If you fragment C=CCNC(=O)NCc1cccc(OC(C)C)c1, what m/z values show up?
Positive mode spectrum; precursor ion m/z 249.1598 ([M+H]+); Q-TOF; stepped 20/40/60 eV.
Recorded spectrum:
m/z 77.039(47%) 79.055(12%) 107.050(100%) 149.097(47%) 207.113(7%) 249.160(10%)
